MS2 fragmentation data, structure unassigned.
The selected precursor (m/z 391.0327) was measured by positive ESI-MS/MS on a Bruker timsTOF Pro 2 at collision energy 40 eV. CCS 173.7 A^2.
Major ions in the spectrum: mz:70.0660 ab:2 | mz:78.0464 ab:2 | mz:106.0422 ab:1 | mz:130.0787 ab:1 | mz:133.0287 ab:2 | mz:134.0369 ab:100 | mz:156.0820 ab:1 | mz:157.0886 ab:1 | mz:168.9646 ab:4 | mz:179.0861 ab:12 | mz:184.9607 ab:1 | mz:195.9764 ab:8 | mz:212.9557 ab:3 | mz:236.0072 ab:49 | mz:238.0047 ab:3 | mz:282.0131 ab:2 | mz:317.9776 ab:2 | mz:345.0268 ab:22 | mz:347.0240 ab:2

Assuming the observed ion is [M+H]+, M is 391.0327 - 1.0073 = 390.0254 Da.
The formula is C14H19BrN2O4S (+1.4 ppm, RDBE 6).
Fragments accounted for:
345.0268 C13H18BrN2O2S+, loss of formic acid (or H2O + CO) (CH2O2)
236.0072 C11H11BrN+, loss of C3H9NO4S
195.9764 C8H7BrN+, loss of C6H13NO4S
168.9646 C7H6Br+, loss of C7H14N2O4S
134.0369 C8H6O2+, loss of C6H14BrN2O2S
Explained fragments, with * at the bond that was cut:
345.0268 *C(c1ccccc1Br)N1CCC(S(=O)(=O)NCC)C1
236.0072 *C1CCN(C(*)c2ccccc2Br)C1
168.9646 *C(*)c1ccccc1Br
134.0369 *c1ccccc1C(*)C(=O)O
Verdict: 2-(2-bromophenyl)-2-[3-(ethylsulfamoyl)pyrrolidin-1-yl]acetic acid, formula C14H19BrN2O4S, SMILES CCNS(=O)(=O)C1CCN(C(C(=O)O)c2ccccc2Br)C1.
